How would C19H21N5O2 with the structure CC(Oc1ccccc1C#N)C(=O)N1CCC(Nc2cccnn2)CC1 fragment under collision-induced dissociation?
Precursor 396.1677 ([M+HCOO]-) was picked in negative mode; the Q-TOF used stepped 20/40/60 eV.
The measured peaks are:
94.0412 / 15 "C4H4N3-"
118.0296 / 92 "C7H4NO-"
144.0458 / 21 "C9H6NO-"
172.0406 / 28 "C10H6NO2-"
177.1142 / 93 "C9H13N4-"
219.1266 / 6 "C11H15N4O-"
247.1201 / 92 "C12H15N4O2-"
350.1628 / 100 "C19H20N5O2-"
